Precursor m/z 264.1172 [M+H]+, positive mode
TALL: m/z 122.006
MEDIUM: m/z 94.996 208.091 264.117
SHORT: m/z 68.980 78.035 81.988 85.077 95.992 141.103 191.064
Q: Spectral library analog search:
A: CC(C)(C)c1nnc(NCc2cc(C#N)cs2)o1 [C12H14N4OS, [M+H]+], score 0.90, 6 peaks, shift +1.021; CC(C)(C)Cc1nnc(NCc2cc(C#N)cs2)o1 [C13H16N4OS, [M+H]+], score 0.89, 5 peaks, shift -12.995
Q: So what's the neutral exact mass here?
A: 263.1092
Q: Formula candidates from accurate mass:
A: C10H18FN3O2S (-1.7 ppm), C13H17N3OS (+2.6 ppm), C11H19FNO3P (+4.8 ppm), C10H15F2N3O3 (+6.7 ppm), C7H17ClF3N5 (-9.6 ppm); 18 CHNOPSFCl formulas within 10 ppm
Q: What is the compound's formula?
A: C13H17N3OS
Q: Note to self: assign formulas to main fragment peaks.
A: 208.091 C10H14N3S+, 122.006 C6H4NS+, 94.996 C5H3S+
Q: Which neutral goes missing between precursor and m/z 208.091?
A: C3H4O
Q: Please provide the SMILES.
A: CCC(=O)N1CCC(NCc2cc(C#N)cs2)C1
Q: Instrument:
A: Bruker timsTOF Pro 2
Q: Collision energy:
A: 20/40/60 eV combined
Q: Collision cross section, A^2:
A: 156.5
